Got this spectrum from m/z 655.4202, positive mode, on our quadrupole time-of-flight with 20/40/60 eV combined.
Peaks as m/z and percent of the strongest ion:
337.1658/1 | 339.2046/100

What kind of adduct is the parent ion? [2M+Na]+
What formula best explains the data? C19H28N2O2
Assign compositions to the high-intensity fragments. 339.2046 C19H28N2NaO2+
